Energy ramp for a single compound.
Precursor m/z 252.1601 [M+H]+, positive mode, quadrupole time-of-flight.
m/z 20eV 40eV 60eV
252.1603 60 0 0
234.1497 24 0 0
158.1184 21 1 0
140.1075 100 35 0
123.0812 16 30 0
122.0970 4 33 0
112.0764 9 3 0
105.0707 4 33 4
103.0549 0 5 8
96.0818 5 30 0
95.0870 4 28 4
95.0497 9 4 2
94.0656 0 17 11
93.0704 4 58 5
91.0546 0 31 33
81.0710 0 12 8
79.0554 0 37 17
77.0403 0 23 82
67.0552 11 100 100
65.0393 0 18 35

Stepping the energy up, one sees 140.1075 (C8H14NO+) lose its lead to 67.0552 (C5H7+).
1. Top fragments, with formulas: 234.1497 C14H20NO2+, 158.1184 C8H16NO2+, 140.1075 C8H14NO+, 123.0812 C8H11O+, 122.0970 C8H12N+, 105.0707 C8H9+, 96.0818 C6H10N+, 95.0870 C7H11+
2. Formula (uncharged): C14H21NO3
3. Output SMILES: O=C(NC1CC(O)C12CCOCC2)C1CC=CC1
